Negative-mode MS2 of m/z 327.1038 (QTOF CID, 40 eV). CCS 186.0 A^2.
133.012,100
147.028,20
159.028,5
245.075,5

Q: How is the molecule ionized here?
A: [M-H]-
Q: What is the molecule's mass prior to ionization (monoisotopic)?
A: 328.1106
Q: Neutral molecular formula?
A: C15H16N6OS
Q: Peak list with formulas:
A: 245.075 C13H13N2OS-; 133.012 C8H5S-
Q: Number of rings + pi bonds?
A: 11
Q: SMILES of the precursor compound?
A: O=C(c1cc2ccccc2s1)N1CCN(Cc2nnn[nH]2)CC1
